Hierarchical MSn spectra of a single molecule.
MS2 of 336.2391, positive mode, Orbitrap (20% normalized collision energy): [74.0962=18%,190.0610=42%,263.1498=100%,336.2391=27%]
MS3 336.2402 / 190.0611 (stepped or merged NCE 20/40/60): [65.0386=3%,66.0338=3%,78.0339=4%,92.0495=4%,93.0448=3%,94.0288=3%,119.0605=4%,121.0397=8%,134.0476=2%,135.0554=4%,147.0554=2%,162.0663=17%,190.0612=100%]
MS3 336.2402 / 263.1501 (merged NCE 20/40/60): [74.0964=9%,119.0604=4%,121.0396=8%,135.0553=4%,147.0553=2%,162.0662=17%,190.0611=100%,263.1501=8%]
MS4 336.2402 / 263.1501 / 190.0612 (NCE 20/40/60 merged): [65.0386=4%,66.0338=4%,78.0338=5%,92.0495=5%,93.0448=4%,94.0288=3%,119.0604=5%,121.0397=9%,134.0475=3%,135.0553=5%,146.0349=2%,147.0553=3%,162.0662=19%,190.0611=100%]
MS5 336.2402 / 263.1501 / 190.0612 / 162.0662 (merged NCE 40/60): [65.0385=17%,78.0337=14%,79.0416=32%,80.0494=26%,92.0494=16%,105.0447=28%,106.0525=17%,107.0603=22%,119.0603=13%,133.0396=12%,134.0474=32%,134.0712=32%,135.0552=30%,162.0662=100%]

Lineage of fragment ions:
C17H30N5O2+, minus C8H22N2 gives C9H8N3O2+
C17H30N5O2+, minus C4H11N gives C13H19N4O2+, minus C4H11N gives C9H8N3O2+, minus CO gives C8H8N3O+
ADDUCT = [M+H]+
FORMULA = C17H29N5O2
SMILES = CCN(CC)C(=O)Nc1cc(NC(=O)N(CC)CC)c(C)nc1C
NAME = N'-(5-{[(diethylamino)carbonyl]amino}-2,6-dimethyl-3-pyridinyl)-N,N-diethylurea
